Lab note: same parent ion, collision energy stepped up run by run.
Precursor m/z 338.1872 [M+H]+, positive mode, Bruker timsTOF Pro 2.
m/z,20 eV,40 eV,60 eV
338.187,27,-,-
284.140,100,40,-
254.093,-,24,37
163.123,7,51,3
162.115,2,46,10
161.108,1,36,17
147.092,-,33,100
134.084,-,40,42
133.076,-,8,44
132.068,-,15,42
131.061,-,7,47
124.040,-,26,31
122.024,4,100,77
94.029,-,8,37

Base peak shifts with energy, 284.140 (C16H18N3O2+) first, then 147.092 (C9H11N2+) at the top of the ramp.
fragments: 284.140 C16H18N3O2+; 254.093 C14H12N3O2+; 163.123 C10H15N2+; 162.115 C10H14N2+; 161.108 C10H13N2+; 147.092 C9H11N2+; 134.084 C8H10N2+; 133.076 C8H9N2+
formula: C20H23N3O2
smiles: CCN1CCN(C(=O)c2ccc(OCC3CC3)nc2)c2ccccc21
